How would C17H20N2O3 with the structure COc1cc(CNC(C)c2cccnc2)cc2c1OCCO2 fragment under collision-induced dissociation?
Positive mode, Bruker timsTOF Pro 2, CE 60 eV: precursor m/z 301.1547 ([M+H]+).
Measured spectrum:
LARGE (>30%) at m/z 77.040, 92.027, 120.021, 153.056, 179.072.
MEDIUM (5-30%) at m/z 79.055, 91.055, 108.058, 110.037, 136.053, 138.032, 161.061.
